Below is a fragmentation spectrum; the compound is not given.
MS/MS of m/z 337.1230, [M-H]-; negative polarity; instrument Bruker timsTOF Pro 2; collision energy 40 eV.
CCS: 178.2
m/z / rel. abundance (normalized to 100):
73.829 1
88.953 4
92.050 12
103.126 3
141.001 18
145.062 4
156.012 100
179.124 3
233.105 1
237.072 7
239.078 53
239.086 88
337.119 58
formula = C16H22N2O4S
smiles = O=C(C1CCCO1)N1CCCC(NS(=O)(=O)c2ccccc2)C1
